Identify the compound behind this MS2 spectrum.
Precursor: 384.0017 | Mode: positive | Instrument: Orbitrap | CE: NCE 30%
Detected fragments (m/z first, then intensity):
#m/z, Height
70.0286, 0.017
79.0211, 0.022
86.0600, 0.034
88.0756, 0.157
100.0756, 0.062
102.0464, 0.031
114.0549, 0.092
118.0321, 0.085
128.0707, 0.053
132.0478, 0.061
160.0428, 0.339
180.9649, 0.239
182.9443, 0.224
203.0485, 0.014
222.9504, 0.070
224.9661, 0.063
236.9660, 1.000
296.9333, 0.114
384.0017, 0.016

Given [M+H]+, one obtains M = 384.0017 - 1.0073 = 382.9944 Da.
The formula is C14H14BrN3O3S (+1.3 ppm, RDBE 9).
Interpreting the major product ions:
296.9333 C10H6BrN2O2S+, loss of morpholine (C4H9NO)
224.9661 C8H6BrN2O+, loss of C6H9NO2S
222.9504 C8H4BrN2O+, loss of C6H11NO2S
160.0428 C6H10NO2S+, loss of C8H5BrN2O
132.0478 C5H10NOS+, loss of C9H5BrN2O2
118.0321 C4H8NOS+, loss of C10H7BrN2O2
114.0549 C5H8NO2+, loss of C9H7BrN2OS
100.0756 C5H10NO+, loss of C9H5BrN2O2S; methylene-morpholinium
88.0756 C4H10NO+, loss of C10H5BrN2O2S
Matched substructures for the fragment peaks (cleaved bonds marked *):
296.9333 *C(=O)CSc1nnc(-c2cccc(Br)c2)o1
224.9661 *c1nnc(-c2cccc(Br)c2)o1
222.9504 *c1nnc(-c2cccc(Br)c2)o1
160.0428 *SCC(=O)N1CCOCC1
Formula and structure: C14H14BrN3O3S; O=C(CSc1nnc(-c2cccc(Br)c2)o1)N1CCOCC1
